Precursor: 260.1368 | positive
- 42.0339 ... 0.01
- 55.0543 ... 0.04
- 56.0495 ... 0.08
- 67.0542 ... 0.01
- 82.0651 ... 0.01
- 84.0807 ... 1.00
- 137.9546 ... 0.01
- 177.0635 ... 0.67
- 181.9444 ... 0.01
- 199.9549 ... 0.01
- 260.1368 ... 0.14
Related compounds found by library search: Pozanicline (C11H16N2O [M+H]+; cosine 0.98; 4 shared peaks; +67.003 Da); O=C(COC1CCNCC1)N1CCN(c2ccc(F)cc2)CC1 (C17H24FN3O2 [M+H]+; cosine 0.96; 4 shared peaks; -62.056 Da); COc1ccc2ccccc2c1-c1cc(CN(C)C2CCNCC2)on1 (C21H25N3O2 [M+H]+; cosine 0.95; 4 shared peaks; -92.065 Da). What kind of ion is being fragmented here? [M+H]+. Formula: C12H16F3N3. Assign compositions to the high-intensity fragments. 177.0635 C7H8F3N2+, 84.0807 C5H10N+, 56.0495 C3H6N+. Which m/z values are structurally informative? 84.0807 = tetrahydropyridinium (piperidine type). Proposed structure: c1cnc(C(F)(F)F)cc1N(C)C1CCNCC1. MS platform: Orbitrap ID-X. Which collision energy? NCE 20%.
